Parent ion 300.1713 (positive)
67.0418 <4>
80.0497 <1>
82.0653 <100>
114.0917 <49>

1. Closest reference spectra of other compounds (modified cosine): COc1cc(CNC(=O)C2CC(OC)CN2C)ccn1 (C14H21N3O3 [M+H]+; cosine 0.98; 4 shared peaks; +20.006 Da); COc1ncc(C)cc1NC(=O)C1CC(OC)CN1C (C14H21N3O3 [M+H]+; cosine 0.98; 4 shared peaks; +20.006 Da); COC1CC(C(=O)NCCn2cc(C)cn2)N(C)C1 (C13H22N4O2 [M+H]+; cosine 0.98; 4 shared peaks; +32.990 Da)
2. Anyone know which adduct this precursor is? [M+H]+
3. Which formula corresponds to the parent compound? C17H21N3O2
4. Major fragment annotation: 114.0917 C6H12NO+, 82.0653 C5H8N+, 67.0418 C4H5N+
5. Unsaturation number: 9
6. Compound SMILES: COC1CC(C(=O)NC2(c3cccc(C#N)c3)CC2)N(C)C1
7. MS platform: Bruker timsTOF Pro 2
8. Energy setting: 40 eV
9. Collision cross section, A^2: 174.3
